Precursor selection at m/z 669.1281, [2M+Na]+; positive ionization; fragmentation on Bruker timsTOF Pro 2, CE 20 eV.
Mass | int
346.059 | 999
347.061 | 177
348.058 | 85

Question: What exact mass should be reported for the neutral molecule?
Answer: 323.0688
Question: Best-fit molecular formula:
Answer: C12H13N5O4S
